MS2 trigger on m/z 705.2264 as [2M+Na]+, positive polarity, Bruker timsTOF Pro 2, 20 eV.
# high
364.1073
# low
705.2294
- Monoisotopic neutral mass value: 341.1176
- Which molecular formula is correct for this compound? C18H16FN3O3
